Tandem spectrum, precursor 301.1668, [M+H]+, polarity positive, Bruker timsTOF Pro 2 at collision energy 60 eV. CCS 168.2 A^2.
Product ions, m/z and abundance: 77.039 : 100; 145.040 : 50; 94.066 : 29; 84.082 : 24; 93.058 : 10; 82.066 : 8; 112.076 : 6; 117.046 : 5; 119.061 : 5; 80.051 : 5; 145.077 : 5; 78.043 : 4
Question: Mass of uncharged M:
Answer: 300.1586
Question: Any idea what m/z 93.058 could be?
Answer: C6H7N+
Question: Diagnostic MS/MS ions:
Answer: 84.082 = tetrahydropyridinium (piperidine type); 77.039 = phenyl
Question: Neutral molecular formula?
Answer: C16H20N4O2
Question: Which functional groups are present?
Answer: urea, benzene ring, piperidine
Question: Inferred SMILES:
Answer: CCNC(=O)N1CCC(c2nc(-c3ccccc3)no2)CC1
Question: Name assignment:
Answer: N-ethyl-4-(3-phenyl-1,2,4-oxadiazol-5-yl)piperidine-1-carboxamide
